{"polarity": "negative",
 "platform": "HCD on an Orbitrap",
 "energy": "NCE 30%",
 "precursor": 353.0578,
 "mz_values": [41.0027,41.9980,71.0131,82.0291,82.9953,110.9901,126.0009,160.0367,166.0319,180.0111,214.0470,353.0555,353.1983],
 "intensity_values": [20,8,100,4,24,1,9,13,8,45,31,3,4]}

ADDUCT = [M-H]-
FORMULA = C16H13F3N2O2S
PRECURSOR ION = C16H12F3N2O2S-
DIAGNOSTIC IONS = 41.9980 = cyanate
SMILES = O=C(Nc1ccccc1C(F)(F)F)C1CN(C(=O)c2cccs2)C1
